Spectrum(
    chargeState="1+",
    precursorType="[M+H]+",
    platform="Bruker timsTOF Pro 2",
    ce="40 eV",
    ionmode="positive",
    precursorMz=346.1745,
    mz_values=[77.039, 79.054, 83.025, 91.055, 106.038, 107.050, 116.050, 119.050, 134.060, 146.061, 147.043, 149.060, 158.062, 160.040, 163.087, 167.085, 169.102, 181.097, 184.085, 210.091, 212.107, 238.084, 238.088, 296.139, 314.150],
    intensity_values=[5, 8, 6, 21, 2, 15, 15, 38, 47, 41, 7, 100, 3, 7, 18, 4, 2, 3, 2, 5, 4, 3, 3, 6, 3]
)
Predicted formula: C18H23N3O4
Functional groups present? amide, alcohol, methoxy, benzene ring
Deduced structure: COCc1ccccc1C(=O)NCC1CC(c2nc(C)no2)CC1O
Proposed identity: N-{[(1R,2R,4S)-2-hydroxy-4-(3-methyl-1,2,4-oxadiazol-5-yl)cyclopentyl]methyl}-2-(methoxymethyl)benzamide
